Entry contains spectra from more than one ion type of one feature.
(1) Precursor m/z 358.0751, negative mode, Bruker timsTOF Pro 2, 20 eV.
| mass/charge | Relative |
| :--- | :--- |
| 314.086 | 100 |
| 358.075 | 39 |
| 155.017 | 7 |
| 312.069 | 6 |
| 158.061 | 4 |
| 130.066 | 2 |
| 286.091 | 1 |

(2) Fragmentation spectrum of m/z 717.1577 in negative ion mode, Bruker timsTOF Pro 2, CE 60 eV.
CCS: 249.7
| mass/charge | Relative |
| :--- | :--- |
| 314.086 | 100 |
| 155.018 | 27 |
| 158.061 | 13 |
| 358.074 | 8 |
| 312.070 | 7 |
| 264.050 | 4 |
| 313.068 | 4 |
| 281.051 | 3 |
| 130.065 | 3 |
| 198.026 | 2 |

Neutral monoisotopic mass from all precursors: 359.0824 from 358.0751 as [M-H]-; 359.0825 from 717.1577 as [2M-H]-.
{"formula": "C18H17NO5S", "fragments": "from the [2M-H]- precursor, 358.074 C18H16NO5S-, 314.086 C17H16NO3S-, 312.070 C17H14NO3S-, 158.061 C10H8NO-, 155.018 C7H7O2S-", "smiles": "CS(=O)(=O)c1cccc(C(=O)N2Cc3ccccc3CC2C(=O)O)c1", "name": "2-(3-methanesulfonylbenzoyl)-1,2,3,4-tetrahydroisoquinoline-3-carboxylic acid"}
